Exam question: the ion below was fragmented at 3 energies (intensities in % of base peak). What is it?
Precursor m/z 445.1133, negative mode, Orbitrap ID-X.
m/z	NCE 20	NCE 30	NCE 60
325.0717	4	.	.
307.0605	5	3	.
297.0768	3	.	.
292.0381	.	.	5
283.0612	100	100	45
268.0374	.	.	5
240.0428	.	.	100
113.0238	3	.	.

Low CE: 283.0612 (C16H11O5-) most intense. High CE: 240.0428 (C14H8O4-) most intense.
Fragmented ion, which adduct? [M-H]-. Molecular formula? C22H22O10. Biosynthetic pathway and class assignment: Polyketides / Polycyclic aromatic polyketides. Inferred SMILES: COc1cc(OC2OC(CO)C(O)C(O)C2O)c2c(c1)C(=O)c1cc(C)cc(O)c1C2=O. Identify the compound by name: Rheochrysin. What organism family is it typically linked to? Polygonaceae.
